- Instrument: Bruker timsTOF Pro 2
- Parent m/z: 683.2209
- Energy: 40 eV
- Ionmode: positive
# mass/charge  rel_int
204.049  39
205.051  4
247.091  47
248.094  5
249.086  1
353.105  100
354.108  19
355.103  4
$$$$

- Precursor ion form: [2M+Na]+
- Neutral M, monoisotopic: 330.1150
- Write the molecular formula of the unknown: C16H18N4O2S
